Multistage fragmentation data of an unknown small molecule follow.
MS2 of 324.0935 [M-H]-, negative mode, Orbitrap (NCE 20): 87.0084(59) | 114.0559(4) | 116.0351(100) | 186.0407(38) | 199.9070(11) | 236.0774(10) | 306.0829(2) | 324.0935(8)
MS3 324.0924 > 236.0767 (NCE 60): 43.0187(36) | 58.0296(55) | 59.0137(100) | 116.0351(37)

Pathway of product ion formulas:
C11H18NO10- -(C3H4O3)-> C8H14NO7-
Which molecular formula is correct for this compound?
C11H19NO10
Pathway, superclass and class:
Carbohydrates; Aminosugars and aminoglycosides
What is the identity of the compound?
3,5-Dideoxy-5-((Hydroxyacetyl)amino)-D-glycero-D-galacto-2-nonulosonic Acid
Structure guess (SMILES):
O=C(CO)NC1C(O)CC(O)(C(=O)O)OC1C(O)C(O)CO
